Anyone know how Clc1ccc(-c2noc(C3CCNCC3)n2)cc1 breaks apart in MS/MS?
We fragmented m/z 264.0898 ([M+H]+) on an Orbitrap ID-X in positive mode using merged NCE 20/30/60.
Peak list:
[42.034, 0.08]
[55.054, 0.31]
[56.049, 0.42]
[67.054, 0.07]
[68.049, 0.06]
[69.033, 0.03]
[82.065, 0.03]
[84.080, 0.91]
[94.065, 0.18]
[95.049, 0.05]
[112.075, 1.00]
[264.090, 0.48]
